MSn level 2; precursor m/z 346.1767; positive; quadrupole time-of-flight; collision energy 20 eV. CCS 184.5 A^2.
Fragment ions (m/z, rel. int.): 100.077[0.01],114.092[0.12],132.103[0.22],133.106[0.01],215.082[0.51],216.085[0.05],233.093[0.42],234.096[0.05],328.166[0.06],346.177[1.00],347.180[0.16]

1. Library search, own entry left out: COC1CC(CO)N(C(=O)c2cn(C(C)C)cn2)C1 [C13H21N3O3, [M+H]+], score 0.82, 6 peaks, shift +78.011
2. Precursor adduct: [M+H]+
3. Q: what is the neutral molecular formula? C18H23N3O4
4. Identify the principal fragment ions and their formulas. 215.082 C12H11N2O2+, 132.103 C6H14NO2+, 114.092 C6H12NO+
5. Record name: [(2S,4R)-4-methoxy-1-[2-(3-methoxyphenyl)-5-methyl-1H-imidazole-4-carbonyl]pyrrolidin-2-yl]methanol
6. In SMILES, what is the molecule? COc1cccc(-c2nc(C(=O)N3CC(OC)CC3CO)c(C)[nH]2)c1
